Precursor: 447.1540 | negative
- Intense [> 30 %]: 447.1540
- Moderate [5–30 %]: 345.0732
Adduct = [M-H]-
Formula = C23H23F3N2O4
Groups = amide; benzene ring; piperidine; trifluoromethyl
Smiles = CC1(C(=O)NCc2ccc3c(c2)OCO3)CCN(C(=O)c2ccccc2C(F)(F)F)CC1
Name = N-[(2H-1,3-BENZODIOXOL-5-YL)METHYL]-4-METHYL-1-[2-(TRIFLUOROMETHYL)BENZOYL]PIPERIDINE-4-CARBOXAMIDE
Instrument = Orbitrap ID-X
Collision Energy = 20% (normalized)
